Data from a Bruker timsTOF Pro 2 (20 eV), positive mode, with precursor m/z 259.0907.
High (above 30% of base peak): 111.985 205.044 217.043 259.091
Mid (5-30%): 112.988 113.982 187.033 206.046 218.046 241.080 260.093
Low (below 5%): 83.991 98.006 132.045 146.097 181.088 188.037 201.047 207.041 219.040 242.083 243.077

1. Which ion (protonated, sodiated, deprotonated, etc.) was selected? [M+H]+
2. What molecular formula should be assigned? C14H14N2OS
3. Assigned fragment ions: 241.080 C14H13N2S+, 217.043 C11H9N2OS+, 205.044 C10H9N2OS+, 187.033 C10H7N2S+, 111.985 C4H2NOS+
4. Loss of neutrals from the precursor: H2O (water) to 241.080
5. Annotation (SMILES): C=CCCc1ccccc1NC(=O)c1cscn1
